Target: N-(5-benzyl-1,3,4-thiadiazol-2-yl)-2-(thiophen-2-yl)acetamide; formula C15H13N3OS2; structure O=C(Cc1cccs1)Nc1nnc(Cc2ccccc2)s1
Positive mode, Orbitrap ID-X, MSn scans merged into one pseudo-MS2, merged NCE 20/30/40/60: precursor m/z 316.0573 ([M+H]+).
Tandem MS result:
+++ above 30% of base peak: 75.001,91.054,192.059,218.038,316.057
++ 5-30%: 43.029,47.990,58.995,59.990,65.038,85.969,97.011,114.012,139.991
+ below 5%: 53.038,83.990,125.005
